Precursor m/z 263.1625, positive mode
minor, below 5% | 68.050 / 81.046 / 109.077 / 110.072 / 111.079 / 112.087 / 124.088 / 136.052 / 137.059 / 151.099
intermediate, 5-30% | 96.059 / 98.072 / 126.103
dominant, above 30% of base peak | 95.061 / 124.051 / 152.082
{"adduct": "[M+H]+", "formula": "C12H18N6O", "precursor_ion": "C12H19N6O+", "fragments": "152.082 C7H10N3O+, 124.051 C5H6N3O+, 95.061 C5H7N2+", "smiles": "CCc1cc(NC(=O)NCCc2cn[nH]c2)nn1C", "instrument": "Bruker timsTOF Pro 2", "collision_energy": "40 eV"}
